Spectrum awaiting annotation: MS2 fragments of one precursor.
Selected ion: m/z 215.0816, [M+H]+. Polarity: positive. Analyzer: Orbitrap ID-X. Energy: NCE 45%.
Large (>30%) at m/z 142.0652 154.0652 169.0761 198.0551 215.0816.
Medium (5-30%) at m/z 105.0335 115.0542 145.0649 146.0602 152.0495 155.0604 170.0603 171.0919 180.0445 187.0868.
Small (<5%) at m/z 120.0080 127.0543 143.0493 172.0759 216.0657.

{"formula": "C12H10N2O2", "smiles": "Nc1ncc(C(=O)O)cc1-c1ccccc1", "name": "6-amino-5-phenylpyridine-3-carboxylic acid"}
